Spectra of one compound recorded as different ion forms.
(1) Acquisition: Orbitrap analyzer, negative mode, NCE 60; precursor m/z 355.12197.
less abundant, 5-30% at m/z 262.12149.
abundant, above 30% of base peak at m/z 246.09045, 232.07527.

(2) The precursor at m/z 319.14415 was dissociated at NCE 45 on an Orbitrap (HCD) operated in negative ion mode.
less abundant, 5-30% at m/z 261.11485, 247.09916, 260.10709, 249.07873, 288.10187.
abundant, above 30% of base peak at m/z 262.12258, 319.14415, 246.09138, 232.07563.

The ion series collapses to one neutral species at 320.1526 from 355.12197 as [M+Cl]-, 320.1514 from 319.14415 as [M-H]-.
formula: C20H20N2O2
smiles: COc1cccc(-c2[nH]c3ccccc3c2C2CCC(=O)N2C)c1
